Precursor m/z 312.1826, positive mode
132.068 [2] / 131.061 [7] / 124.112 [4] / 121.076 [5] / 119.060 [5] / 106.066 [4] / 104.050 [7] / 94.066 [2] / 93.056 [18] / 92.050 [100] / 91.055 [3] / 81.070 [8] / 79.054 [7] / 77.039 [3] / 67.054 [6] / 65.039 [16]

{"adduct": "[M+H]+", "neutral_mass": "311.1746", "candidate_formulas": "C9H23ClFN9 (+1.4 ppm), C17H21N5O (+2.3 ppm), C13H29NO5S (-4.2 ppm), C14H27F2NO2S (+7.3 ppm); 21 CHNOPSFCl formulas within 10 ppm", "formula": "C17H21N5O", "fragments": "124.112 C8H14N+, 106.066 C7H8N+, 104.050 C7H6N+, 92.050 C6H6N+, 81.070 C6H9+, 79.054 C6H7+, 67.054 C5H7+, 65.039 C5H5+", "smiles": "C1CN(C(=O)c2cn(Cc3cccnc3)nn2)C2CCCCC12", "name": "1-{1-[(pyridin-3-yl)methyl]-1H-1,2,3-triazole-4-carbonyl}-octahydro-1H-indole", "instrument": "Bruker timsTOF Pro 2", "collision_energy": "60 eV", "ccs": "177.4"}
